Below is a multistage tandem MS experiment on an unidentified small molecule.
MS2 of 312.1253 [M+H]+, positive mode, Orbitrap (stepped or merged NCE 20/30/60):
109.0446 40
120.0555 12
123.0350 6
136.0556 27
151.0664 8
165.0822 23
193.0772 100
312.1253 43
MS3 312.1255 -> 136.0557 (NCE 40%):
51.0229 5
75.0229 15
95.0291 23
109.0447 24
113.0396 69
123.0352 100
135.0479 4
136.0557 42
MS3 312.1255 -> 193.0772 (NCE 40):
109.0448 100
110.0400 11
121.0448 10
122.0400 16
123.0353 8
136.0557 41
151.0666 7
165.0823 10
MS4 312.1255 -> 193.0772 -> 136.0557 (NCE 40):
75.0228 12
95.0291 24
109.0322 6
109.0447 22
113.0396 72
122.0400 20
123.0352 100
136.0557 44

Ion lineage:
C16H15FN5O+ -(C8H8N4O)-> C8H7FN+
C16H15FN5O+ -(C6H5N3)-> C10H10FN2O+ -(C2H3NO)-> C8H7FN+
1. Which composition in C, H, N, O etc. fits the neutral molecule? C16H14FN5O
2. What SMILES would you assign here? n1(CC(=O)NN=C(C)c2ccc(F)cc2)nc2ccccc2n1
